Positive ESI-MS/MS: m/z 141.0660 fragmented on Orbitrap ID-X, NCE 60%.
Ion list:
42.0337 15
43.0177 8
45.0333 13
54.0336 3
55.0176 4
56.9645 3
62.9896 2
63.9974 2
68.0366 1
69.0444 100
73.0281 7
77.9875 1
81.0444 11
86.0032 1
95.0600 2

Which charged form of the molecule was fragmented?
[M+H]+
What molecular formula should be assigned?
C6H8N2O2
Common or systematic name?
3-(1H-imidazol-1-yl)propanoic acid
Proposed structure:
C(=O)(O)CCn1ccnc1
